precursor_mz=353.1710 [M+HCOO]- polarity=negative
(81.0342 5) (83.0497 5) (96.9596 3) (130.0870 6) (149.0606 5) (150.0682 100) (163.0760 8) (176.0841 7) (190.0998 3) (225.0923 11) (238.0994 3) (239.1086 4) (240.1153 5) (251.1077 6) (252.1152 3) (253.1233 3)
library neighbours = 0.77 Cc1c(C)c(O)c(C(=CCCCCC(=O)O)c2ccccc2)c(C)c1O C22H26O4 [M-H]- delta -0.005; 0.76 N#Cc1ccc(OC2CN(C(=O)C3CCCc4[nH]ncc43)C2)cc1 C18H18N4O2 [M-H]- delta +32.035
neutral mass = 308.1736
formula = C16H24N2O4
fragments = 163.0760 C10H11O2-, 130.0870 C6H12NO2-, 83.0497 C5H7O-, 81.0342 C5H5O-
instrument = Orbitrap ID-X
collision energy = NCE 60%
